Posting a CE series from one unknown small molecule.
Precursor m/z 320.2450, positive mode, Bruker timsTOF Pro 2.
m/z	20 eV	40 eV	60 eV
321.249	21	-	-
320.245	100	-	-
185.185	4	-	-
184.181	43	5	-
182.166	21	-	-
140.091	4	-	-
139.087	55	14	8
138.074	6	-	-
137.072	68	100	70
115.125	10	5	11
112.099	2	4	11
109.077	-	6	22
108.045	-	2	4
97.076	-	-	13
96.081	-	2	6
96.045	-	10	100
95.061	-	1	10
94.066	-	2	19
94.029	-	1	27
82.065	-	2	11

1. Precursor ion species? [M+H]+
2. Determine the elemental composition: C17H29N5O
3. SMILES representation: CCN1CCN(C2CCN(Cc3cnc(OC)nc3C)C2)CC1
4. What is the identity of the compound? 5-{[3-(4-ethylpiperazin-1-yl)pyrrolidin-1-yl]methyl}-2-methoxy-4-methylpyrimidine
